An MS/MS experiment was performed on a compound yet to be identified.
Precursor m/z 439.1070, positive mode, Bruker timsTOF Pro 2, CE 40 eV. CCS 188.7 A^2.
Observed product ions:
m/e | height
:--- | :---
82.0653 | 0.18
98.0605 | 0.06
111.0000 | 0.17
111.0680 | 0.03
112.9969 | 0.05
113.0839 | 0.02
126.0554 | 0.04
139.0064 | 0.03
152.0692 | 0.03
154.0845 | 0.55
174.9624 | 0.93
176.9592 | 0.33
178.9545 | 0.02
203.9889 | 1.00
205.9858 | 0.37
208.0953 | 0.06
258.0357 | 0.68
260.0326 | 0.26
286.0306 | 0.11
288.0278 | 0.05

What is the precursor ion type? [M+H]+
What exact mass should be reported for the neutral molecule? 438.0992
What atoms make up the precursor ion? C18H23ClF3N2O3S+
Assigned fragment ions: 208.0953 C9H13F3NO+; 154.0845 C6H11F3N+; 82.0653 C5H8N+
Any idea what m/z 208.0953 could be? C9H13F3NO+
How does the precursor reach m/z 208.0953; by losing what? C9H10ClNO2S
Proposed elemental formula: C18H22ClF3N2O3S
What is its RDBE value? 7
Does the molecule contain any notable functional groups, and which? amide, sulfonamide, benzene ring, piperidine, trifluoromethyl, aryl chloride
Any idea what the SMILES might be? c1cc(S(=O)(=O)N2CCC(C(=O)N3CCCC(C(F)(F)F)C3)CC2)ccc1Cl
